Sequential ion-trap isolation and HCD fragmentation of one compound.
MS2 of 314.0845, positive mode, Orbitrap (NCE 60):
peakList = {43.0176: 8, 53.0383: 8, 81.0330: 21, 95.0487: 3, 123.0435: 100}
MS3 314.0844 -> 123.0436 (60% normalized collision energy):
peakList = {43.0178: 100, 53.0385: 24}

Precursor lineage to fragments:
C17H16NO3S+ -(C10H9NOS)-> C7H7O2+
Which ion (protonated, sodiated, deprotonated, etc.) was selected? [M+H-H2O]+
What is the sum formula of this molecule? C17H17NO4S
Structure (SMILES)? Cc1cc(C(=O)NCC(O)(c2ccsc2)c2ccco2)c(C)o1
